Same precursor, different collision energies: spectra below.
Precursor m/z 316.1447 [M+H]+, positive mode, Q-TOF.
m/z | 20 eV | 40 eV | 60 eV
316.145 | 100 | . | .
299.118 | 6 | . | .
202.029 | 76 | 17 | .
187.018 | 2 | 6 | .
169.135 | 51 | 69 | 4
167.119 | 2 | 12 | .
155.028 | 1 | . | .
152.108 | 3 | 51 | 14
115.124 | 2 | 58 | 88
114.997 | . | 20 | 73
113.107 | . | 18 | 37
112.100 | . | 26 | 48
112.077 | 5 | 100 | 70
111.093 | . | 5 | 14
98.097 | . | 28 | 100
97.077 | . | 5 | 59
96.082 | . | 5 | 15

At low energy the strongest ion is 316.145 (C12H22N5O3S+), but at high energy 98.097 (C6H12N+) outgrows it.
- For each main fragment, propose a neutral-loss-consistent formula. 202.029 C6H8N3O3S+; 169.135 C9H17N2O+; 167.119 C9H15N2O+; 152.108 C9H14NO+; 115.124 C6H15N2+; 114.997 C3H3N2OS+; 113.107 C6H13N2+; 112.100 C6H12N2+
- Write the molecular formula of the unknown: C12H21N5O3S
- Compound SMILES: CC1CN(C(=O)CCn2cc(S(N)(=O)=O)cn2)CC(C)N1
